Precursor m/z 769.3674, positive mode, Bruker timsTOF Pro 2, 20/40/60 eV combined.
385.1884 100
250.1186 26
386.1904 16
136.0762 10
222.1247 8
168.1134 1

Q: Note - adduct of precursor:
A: [2M+H]+
Q: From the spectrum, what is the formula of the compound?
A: C20H24N4O4
Q: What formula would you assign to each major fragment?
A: 250.1186 C12H16N3O3+, 222.1247 C11H16N3O2+, 136.0762 C8H10NO+
Q: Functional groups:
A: amide, lactam, methoxy, benzene ring, pyrazole
Q: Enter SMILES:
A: COc1ccc(N2CC(C(=O)Nc3cnn(CC4CCCO4)c3)CC2=O)cc1
